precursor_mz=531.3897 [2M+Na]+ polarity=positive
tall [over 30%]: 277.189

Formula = C14H26N2O2
Fragments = 277.189 C14H26N2NaO2+
Instrument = Bruker timsTOF Pro 2
Collision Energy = 40 eV
Ccs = 238.4
